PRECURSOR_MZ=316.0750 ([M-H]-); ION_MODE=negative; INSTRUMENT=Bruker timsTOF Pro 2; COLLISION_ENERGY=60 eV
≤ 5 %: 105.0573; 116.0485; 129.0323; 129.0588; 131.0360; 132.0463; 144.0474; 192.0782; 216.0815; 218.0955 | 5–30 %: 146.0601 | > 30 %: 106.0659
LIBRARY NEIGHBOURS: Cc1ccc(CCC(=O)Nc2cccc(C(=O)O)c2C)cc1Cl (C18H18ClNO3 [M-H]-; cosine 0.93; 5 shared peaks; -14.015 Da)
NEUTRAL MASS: 317.0819
CANDIDATE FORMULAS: C17H16ClNO3 (+1.3 ppm), C12H17Cl2N5O (+4.0 ppm), C13H12ClN7O (+9.7 ppm); 62 CHNOPSFCl formulas within 10 ppm
FORMULA: C17H16ClNO3
FRAGMENTS: 216.0815 C16H10N-, 146.0601 C9H8NO-, 106.0659 C7H8N-
SMILES: Cc1ccc(C(=O)O)cc1NC(=O)CCc1cccc(Cl)c1
